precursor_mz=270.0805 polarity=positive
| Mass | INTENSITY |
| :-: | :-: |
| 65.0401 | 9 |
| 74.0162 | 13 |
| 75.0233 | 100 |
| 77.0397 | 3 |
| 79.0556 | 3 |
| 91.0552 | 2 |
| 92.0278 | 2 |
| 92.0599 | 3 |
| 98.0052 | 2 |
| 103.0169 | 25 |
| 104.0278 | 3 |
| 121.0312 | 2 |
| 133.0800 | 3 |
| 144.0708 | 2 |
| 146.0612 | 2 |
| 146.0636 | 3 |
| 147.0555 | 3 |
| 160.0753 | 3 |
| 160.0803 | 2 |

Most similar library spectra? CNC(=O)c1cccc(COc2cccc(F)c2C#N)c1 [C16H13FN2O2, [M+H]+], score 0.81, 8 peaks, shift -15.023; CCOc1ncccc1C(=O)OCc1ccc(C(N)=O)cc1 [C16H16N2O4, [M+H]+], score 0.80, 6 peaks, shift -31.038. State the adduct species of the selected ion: [M+H-H2O]+. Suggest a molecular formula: C12H17NO5S. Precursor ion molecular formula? C12H16NO4S+. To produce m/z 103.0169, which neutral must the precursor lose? C5H13NO3S. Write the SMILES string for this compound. CCOC(=O)c1ccc(S(=O)(=O)NC(C)CO)cc1. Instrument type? Bruker timsTOF Pro 2. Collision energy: 60 eV. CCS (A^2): 163.0.
